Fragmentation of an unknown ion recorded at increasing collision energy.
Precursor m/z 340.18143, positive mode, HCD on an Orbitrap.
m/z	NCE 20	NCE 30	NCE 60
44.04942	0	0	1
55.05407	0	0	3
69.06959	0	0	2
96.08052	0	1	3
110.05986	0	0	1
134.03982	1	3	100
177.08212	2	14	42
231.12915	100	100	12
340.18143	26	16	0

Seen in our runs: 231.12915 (C14H16FN2+) tops the low-energy scan, 134.03982 (C8H5FN+) tops the high-energy scan.
Adduct	[M+H]+
Formula	C20H22FN3O
Smiles	c1c(OCC2CCCN(Cc3ccc(C#N)cc3F)C2)ccnc1C
